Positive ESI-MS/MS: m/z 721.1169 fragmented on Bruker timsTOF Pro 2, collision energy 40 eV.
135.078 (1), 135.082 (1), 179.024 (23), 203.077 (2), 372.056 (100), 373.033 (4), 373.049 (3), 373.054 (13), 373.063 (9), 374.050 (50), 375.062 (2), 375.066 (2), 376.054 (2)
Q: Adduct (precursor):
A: [2M+Na]+
Q: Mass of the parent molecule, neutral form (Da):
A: 349.0652
Q: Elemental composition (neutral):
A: C16H16ClN3O2S
Q: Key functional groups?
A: urea; benzene ring; thiazole; aryl chloride
Q: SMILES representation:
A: O=C(Nc1nc2c(s1)COCC2)NC1(c2cccc(Cl)c2)CC1
Q: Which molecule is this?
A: 3-[1-(3-chlorophenyl)cyclopropyl]-1-{4H,6H,7H-pyrano[4,3-d][1,3]thiazol-2-yl}urea
